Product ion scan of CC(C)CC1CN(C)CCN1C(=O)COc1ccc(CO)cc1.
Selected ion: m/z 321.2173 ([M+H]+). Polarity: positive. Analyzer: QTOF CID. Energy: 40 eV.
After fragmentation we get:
85.0527;1000 (C4H7NO+), 107.0494;971 (C7H7O+), 146.0604;894 (C9H8NO+), 190.0865;817 (C11H12NO2+), 208.0971;658 (C11H14NO3+), 137.0597;572 (C8H9O2+), 157.1704;542 (C9H21N2+), 119.0494;492 (C8H7O+), 114.1281;439 (C7H16N+), 178.0868;332 (C10H12NO2+), 89.0390;322 (C7H5+), 98.0846;273 (C5H10N2+), 155.1545;260 (C9H19N2+), 91.0545;217 (C7H7+), 126.1280;202 (C8H16N+), 99.0682;187 (C5H9NO+), 113.1071;183 (C6H13N2+), 70.0659;176 (C4H8N+), 112.1000;150 (C6H12N2+), 77.0393;136 (C6H5+)
